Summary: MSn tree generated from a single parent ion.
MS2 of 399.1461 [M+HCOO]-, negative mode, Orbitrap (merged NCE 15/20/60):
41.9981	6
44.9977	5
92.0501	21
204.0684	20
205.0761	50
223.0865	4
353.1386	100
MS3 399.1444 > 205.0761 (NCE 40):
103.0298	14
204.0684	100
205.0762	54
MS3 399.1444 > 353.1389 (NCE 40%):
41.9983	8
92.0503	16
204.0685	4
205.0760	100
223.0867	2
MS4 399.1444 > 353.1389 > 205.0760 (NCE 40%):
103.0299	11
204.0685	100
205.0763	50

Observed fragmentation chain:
C23H19N4O3- -(C9H10N2O3)-> C14H9N2-
C23H19N4O3- -(CH2O2)-> C22H17N4O- -(C8H8N2O)-> C14H9N2-
Formula: C22H18N4O
Smiles: O=C(NCCc1ccncc1)c1cc(-c2ccncc2)nc2ccccc12
Name: 2-(pyridin-4-yl)-N-[2-(pyridin-4-yl)ethyl]quinoline-4-carboxamide
